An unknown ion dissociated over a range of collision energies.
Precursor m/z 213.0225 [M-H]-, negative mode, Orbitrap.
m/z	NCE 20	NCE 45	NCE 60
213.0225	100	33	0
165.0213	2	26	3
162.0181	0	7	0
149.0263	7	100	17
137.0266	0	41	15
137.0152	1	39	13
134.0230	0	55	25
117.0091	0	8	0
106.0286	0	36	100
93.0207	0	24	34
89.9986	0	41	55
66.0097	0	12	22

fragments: 165.0213 C6H2FN4O-, 149.0263 C6H2FN4-, 134.0230 C5H2N4O-
formula: C7H4F2N4O2
smiles: O=C(O)c1cnc2ncnn2c1C(F)F
